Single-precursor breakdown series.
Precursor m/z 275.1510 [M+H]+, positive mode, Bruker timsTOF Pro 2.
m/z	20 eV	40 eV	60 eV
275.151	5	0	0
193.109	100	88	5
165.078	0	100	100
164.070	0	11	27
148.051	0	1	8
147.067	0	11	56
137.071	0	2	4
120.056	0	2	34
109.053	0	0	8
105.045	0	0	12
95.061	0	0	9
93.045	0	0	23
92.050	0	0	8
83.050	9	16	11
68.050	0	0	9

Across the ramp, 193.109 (C9H13N4O+) is the base peak at the low end and 165.078 (C7H9N4O+) at the high end.
Fragments: 193.109 C9H13N4O+, 165.078 C7H9N4O+, 147.067 C7H7N4+, 120.056 C6H6N3+, 83.050 C5H7O+
Formula: C14H18N4O2
Smiles: O=C(Nc1n[nH]c2cc(C)n(CC)c(=O)c12)C1CC1C
Name: (1S,2S)-N-{5-ethyl-6-methyl-4-oxo-1H,4H,5H-pyrazolo[4,3-c]pyridin-3-yl}-2-methylcyclopropane-1-carboxamide
